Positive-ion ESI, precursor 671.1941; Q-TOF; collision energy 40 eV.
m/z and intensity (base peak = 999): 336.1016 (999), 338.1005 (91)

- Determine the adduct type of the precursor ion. [2M+H]+
- What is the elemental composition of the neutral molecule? C15H17N3O4S
